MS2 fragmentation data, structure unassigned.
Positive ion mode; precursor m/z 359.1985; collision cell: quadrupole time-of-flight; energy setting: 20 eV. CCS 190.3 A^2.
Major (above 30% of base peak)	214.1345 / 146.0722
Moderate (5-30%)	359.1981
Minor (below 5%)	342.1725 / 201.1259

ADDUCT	[M+H]+
NEUTRAL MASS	358.1906
PRECURSOR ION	C21H23N6+
FRAGMENTS	214.1345 C13H16N3+, 146.0722 C8H8N3+
FORMULA	C21H22N6
RDBE	14
GROUPS	benzene ring, pyrazole
NAME	5-ethyl-1-(2-methylphenyl)-N-[(4-phenyl-4H-1,2,4-triazol-3-yl)methyl]-1H-pyrazol-4-amine
SMILES	CCc1c(NCc2nncn2-c2ccccc2)cnn1-c1ccccc1C
